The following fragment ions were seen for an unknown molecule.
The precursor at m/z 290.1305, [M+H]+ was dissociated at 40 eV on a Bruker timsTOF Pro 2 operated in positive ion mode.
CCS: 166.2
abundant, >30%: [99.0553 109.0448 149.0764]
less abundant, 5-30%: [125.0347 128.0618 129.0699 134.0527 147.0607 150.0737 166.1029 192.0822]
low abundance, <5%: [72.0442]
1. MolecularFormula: C15H16FN3O2
2. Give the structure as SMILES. Cc1cc(NC(=O)N2CCc3cccc(F)c3C2C)no1
